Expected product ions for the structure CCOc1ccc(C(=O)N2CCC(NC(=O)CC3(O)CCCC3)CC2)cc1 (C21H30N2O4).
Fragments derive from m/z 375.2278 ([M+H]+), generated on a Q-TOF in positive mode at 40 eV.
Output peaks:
Dominant [over 30%]: m/z 121.029 / 149.060
Intermediate [5 to 30%]: m/z 93.034
CCS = 197.5
